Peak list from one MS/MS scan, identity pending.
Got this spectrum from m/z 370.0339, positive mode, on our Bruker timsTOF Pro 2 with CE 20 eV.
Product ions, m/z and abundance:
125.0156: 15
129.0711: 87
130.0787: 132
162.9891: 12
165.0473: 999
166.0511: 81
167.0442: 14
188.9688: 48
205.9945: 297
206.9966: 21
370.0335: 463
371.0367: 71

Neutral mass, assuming [M+H]+: 370.0339 - 1.0073 = 369.0266 Da.
149 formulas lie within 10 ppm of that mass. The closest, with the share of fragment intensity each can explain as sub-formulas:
C13H11N3O8S -0.2 ppm, 96%
C11H13F2N3O5S2 +0.4 ppm, 96%
C16H16ClNO3S2 +1.7 ppm, 96%
C9H14Cl2N7O3P -1.8 ppm, 96%
C13H12Cl2F3N3O2 +2.1 ppm, 96%
Tied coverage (C16H16ClNO3S2 / C13H11N3O8S). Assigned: C16H16ClNO3S2 | +1.7 ppm | RDBE 9
Consistent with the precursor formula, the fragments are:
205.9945 C6H8NO3S2+, loss of C10H9Cl
188.9688 C6H5O3S2+, loss of C10H12ClN
165.0473 C10H10Cl+, loss of C6H7NO3S2
130.0787 C10H10+, loss of C6H7ClNO3S2
129.0711 C10H9+, loss of C6H8ClNO3S2
Cleaved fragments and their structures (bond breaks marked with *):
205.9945 *NC(=O)c1ccc(S(C)(=O)=O)s1
188.9688 *C(=O)c1ccc(S(C)(=O)=O)s1
165.0473 *C1CC(c2cccc(Cl)c2)C1
130.0787 *c1cccc(C2CC(*)C2)c1
So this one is N-[3-(3-chlorophenyl)cyclobutyl]-5-methanesulfonylthiophene-2-carboxamide, C16H16ClNO3S2, with SMILES CS(=O)(=O)c1ccc(C(=O)NC2CC(c3cccc(Cl)c3)C2)s1.
Configuration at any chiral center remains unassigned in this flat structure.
